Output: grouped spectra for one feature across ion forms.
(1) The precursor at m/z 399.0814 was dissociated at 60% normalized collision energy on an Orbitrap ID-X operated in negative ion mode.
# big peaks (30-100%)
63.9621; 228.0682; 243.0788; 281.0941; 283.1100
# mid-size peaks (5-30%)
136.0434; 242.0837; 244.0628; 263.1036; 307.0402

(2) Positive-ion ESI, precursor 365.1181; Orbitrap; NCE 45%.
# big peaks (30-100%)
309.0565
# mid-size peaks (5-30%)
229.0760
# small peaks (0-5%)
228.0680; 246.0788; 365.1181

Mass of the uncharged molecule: 364.1120 from 399.0814 as [M+Cl]-, 364.1108 from 365.1181 as [M+H]+.
MolecularFormula: C15H17FN6O2S. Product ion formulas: from the [M+Cl]- precursor, 228.0682 C11H7FN5-, 136.0434 C4H10NO2S-, 63.9621 O2S-. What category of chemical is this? Organoheterocyclic compounds > Pyridines and derivatives > Bipyridines and oligopyridines. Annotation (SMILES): n1cc(-c2cc(F)c3nc(N)nn3c2)cc(S(=O)(=O)NC(C)(C)C)c1.
